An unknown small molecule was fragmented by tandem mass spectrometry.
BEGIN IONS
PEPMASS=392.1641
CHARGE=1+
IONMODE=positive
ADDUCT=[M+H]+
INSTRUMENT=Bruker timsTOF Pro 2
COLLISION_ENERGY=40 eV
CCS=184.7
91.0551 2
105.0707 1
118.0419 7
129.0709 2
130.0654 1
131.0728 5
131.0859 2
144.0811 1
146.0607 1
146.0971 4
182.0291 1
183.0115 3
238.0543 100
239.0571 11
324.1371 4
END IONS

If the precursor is [M+H]+, then M = 392.1641 - 1.0073 = 391.1568 Da.
Accurate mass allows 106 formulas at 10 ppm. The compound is C19H25N3O4S (+0.6 ppm, 9 rings plus double bonds).
Explaining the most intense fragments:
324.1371 C15H22N3O3S+, loss of C4H4O
238.0543 C11H12NO3S+, loss of C8H14N2O
146.0971 C10H12N+, loss of C9H14N2O4S
131.0728 C9H9N+, loss of C10H17N2O4S
Output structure Cc1ccc(S(=O)(=O)NC2CC2)cc1C(=O)N1CCN(C(=O)C2CC2)CC1, formula C19H25N3O4S.
